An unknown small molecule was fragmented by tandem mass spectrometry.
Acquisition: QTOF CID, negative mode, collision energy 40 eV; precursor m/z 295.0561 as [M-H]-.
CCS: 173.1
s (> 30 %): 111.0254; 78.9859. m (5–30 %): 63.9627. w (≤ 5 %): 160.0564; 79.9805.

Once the [M-H]- adduct is accounted for, M = 295.0561 + 1.0073 = 296.0634 Da.
Of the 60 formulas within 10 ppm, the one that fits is C13H13FN2O3S (+1.0 ppm, RDBE 8).
Breaking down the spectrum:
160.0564 C10H7FN-, loss of C3H5NO3S
111.0254 C6H4FO-, loss of C7H8N2O2S
78.9859 CH3O2S-, loss of C12H9FN2O
63.9627 O2S-, loss of C13H12FN2O
Spectrum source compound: CS(=O)(=O)NCc1ccc(Oc2cccc(F)c2)nc1, C13H13FN2O3S.
